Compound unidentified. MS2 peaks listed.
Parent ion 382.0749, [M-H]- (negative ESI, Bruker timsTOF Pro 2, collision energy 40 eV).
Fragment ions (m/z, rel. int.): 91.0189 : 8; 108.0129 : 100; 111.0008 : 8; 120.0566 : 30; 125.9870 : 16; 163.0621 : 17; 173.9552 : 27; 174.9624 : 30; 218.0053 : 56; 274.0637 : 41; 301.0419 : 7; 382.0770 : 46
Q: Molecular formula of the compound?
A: C15H18ClN5O3S
Q: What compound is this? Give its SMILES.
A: CN(C)S(=O)(=O)c1cc(C(=O)NC2CCc3ncnn3C2)ccc1Cl
